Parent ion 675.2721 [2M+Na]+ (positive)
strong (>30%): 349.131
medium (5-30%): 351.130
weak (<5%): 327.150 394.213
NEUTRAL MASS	326.1413
FORMULA	C14H22N4O3S
PRECURSOR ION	C28H44N8NaO6S2+
INSTRUMENT	Bruker timsTOF Pro 2
COLLISION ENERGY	40 eV
CCS	250.8
